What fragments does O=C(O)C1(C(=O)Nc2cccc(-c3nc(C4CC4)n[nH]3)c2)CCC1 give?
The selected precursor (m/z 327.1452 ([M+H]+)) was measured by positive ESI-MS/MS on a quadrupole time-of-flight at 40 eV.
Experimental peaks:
283.156:27 C16H19N4O+
281.104:10 C15H13N4O2+
265.146:13 C16H17N4+
255.125:100 C14H15N4O+
253.109:8 C14H13N4O+
250.122:6
237.115:15 C14H13N4+
227.094:11 C12H11N4O+
225.116:3 C13H13N4+
213.114:7 C12H13N4+
202.113:12
201.114:84 C11H13N4+
200.106:4
199.097:4
184.088:6 C11H10N3+
183.080:3
173.083:3 C9H9N4+
119.061:3
